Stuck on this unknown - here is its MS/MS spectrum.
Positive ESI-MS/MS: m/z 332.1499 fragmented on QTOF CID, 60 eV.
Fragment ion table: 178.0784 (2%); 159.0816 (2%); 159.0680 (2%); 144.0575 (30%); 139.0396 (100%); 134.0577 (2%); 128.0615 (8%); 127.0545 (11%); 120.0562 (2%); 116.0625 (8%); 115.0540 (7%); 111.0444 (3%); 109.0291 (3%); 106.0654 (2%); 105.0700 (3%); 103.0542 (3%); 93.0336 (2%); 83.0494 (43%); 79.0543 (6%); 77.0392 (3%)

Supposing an [M+H]+ ion, M works out to 332.1499 - 1.0073 = 331.1426 Da.
A 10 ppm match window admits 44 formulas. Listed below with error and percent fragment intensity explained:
C11H21N7O3S -0.1 ppm, 95%
C18H21NO5 +2.0 ppm, 100%
C16H18FN5O2 -5.5 ppm, 100%
C17H22N3O2P -7.1 ppm, 99%
Fragment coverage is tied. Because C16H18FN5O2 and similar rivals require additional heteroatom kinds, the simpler C18H21NO5 is chosen (+2.0 ppm; RDBE 9).
Formulas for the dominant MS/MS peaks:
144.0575 C10H8O+, loss of C8H14NO4
139.0396 C7H7O3+, loss of C11H15NO2
128.0615 C10H8+, loss of C8H14NO5
127.0545 C10H7+, loss of C8H15NO5
116.0625 C9H8+, loss of C9H14NO5
115.0540 C9H7+, loss of C9H15NO5
83.0494 C5H7O+, loss of C13H15NO4
Candidate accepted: COc1cccc(C2CC(O)CN2C(=O)c2oc(CO)cc2C)c1, C18H21NO5.
